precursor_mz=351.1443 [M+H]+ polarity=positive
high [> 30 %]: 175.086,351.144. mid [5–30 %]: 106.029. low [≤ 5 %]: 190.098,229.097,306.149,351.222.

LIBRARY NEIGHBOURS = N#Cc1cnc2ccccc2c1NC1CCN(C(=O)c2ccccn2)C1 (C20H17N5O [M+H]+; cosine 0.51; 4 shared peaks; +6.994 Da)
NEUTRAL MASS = 350.1379
FORMULA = C19H18N4O3
INSTRUMENT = Orbitrap ID-X
COLLISION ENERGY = NCE 20
